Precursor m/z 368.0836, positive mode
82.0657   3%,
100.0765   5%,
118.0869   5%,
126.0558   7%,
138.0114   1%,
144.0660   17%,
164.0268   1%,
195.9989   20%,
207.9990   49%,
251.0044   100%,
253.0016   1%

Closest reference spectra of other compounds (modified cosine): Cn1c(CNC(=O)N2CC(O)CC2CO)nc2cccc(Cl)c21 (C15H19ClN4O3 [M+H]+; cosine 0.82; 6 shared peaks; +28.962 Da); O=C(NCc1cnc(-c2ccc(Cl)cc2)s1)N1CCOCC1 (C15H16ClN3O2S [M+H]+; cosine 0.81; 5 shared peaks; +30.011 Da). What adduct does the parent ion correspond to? [M+H]+. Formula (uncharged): C16H18ClN3O3S. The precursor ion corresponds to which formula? C16H19ClN3O3S+. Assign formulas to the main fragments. 251.0044 C11H8ClN2OS+; 207.9990 C10H7ClNS+; 195.9989 C9H7ClNS+; 144.0660 C6H10NO3+; 126.0558 C6H8NO2+. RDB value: 9. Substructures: alcohol; urea; benzene ring; pyrrolidine; thiazole; aryl chloride. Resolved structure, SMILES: O=C(NCc1cnc(-c2ccc(Cl)cc2)s1)N1CC(O)CC1CO. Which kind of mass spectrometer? Bruker timsTOF Pro 2. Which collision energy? 40 eV. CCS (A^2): 190.9.
